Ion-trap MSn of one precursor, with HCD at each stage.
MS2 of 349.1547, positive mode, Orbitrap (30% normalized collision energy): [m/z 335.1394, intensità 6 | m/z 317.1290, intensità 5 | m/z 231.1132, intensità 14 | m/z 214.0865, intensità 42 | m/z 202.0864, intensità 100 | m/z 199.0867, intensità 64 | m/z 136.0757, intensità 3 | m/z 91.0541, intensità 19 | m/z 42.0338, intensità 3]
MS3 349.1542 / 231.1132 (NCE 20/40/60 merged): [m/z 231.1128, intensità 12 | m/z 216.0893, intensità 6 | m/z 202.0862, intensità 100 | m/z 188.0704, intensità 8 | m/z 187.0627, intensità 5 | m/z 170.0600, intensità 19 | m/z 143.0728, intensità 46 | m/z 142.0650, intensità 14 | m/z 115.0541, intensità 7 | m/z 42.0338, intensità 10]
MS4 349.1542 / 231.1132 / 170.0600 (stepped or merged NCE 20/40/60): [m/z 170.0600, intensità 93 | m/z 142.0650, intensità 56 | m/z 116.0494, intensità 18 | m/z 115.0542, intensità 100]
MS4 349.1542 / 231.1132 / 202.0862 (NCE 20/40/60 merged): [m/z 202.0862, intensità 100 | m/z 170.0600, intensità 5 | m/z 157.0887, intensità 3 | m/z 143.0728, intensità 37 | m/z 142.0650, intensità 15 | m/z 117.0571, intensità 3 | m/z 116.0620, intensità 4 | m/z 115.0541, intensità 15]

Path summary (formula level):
C21H21N2O3+, minus C8H6O gives C13H15N2O2+, minus C2H7NO gives C11H8NO+
C21H21N2O3+, minus C8H6O gives C13H15N2O2+, minus CH3N gives C12H12NO2+
- Fragmented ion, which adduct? [M+H]+
- Formula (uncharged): C21H20N2O3
- Inferred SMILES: COC(=O)c1ccc2[nH]c3c(c2c1)CCN(C(=O)Cc1ccccc1)C3
